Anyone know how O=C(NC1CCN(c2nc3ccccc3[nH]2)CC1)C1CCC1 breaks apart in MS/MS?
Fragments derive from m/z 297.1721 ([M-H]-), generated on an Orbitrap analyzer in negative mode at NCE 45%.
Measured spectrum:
269.1416,100 C15H17N4O-;
132.0565,50 C7H6N3-;
297.1732,47 C17H21N4O-;
98.0608,44 C5H8NO-;
198.1038,31 C12H12N3-;
215.1305,30 C12H15N4-;
70.0293,21 C3H4NO-;
144.0565,20 C8H6N3-
